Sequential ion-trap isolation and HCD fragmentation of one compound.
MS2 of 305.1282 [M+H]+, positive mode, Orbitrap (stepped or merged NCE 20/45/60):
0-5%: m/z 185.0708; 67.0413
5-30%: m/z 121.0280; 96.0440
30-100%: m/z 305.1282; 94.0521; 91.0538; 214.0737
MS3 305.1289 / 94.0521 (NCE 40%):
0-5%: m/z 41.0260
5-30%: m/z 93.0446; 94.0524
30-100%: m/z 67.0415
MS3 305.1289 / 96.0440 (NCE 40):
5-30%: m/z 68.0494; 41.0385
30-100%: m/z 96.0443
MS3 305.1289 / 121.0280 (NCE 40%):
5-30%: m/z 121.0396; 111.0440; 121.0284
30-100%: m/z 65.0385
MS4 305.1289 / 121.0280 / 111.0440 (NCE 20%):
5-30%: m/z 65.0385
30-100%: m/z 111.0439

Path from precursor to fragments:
C19H17N2O2+, minus C14H11O2 gives C5H6N2+
C19H17N2O2+, minus C12H12N2 gives C7H5O2+
{"formula": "C19H16N2O2", "smiles": "c1cccc(COc2ccc(C(=O)Nc3cccnc3)cc2)c1"}
